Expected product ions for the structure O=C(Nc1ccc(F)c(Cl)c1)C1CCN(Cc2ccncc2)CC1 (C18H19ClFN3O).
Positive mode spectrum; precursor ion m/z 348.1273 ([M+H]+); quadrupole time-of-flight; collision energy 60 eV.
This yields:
dominant [over 30%]: 92.0497; 93.0570 | intermediate [5 to 30%]: 65.0392; 80.0497; 82.0654; 96.0805; 106.0653; 108.0817; 110.0602; 119.0602; 144.0012; 175.1230
